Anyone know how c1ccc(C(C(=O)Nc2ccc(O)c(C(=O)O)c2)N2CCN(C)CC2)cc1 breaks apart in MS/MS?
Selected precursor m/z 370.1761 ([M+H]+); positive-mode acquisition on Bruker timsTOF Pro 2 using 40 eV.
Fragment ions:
mz=91.0548 int=30 [C7H7+]
mz=101.1079 int=30 [C5H13N2+]
mz=146.0968 int=20 [C10H12N+]
mz=189.1388 int=100 [C12H17N2+]
mz=208.0762 int=30 [C14H10NO+]
mz=209.0601 int=17 [C14H9O2+]
mz=224.0709 int=52 [C14H10NO2+]
mz=252.0662 int=54 [C15H10NO3+]
Ion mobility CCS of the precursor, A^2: 194.3
